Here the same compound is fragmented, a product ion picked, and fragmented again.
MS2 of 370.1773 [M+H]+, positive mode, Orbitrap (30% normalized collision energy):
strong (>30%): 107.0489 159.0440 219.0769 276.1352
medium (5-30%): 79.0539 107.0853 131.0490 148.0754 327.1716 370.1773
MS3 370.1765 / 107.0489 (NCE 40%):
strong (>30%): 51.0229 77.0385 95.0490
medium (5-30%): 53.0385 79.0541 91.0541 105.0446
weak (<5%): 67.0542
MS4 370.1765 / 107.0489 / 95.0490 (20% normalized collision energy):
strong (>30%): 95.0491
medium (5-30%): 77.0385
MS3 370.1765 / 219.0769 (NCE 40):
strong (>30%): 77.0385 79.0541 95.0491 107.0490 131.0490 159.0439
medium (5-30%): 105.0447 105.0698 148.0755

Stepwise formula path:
C20H24N3O4+, minus C13H17N3O3 gives C7H7O+, minus C gives C6H7O+
C20H24N3O4+, minus C9H13NO gives C11H11N2O3+
Which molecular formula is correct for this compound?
C20H23N3O4
Assigned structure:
N#CC1(CCCN2C(=O)NC3(CCOc4ccccc43)C2=O)CCOCC1
